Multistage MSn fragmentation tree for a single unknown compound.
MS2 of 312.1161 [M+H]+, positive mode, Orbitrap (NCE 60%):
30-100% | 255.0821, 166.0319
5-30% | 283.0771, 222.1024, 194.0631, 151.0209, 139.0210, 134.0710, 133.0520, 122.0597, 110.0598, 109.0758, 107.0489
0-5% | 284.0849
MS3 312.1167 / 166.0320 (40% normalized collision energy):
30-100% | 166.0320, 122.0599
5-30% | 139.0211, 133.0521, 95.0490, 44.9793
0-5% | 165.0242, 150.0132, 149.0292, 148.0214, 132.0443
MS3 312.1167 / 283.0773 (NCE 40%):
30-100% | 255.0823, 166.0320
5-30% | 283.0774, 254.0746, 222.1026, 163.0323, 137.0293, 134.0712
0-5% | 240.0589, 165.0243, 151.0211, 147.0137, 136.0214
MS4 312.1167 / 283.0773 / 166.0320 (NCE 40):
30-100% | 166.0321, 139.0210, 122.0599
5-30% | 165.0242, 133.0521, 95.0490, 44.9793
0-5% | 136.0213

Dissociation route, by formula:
C17H18N3OS+, minus C2H5 gives C15H13N3OS+
formula	C17H17N3OS
smiles	CCOc1ccc(-c2csc(Nc3cc(C)ccn3)n2)cc1
